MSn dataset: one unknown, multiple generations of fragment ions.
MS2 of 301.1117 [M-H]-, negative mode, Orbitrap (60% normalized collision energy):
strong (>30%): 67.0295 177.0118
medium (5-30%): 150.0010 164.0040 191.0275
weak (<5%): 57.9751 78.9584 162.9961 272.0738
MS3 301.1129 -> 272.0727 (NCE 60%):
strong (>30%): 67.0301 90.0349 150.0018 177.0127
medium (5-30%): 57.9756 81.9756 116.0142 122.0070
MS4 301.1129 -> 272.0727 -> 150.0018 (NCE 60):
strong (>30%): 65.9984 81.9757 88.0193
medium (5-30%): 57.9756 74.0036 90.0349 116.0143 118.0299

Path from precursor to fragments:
C15H17N4OS- -(C2H5)-> C13H12N4OS- -(C6H8N3)-> C7H4NOS-
Q: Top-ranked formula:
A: C15H18N4OS
Q: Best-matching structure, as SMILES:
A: CCOc1cccc2sc(NCCCn3ccnc3)nc12
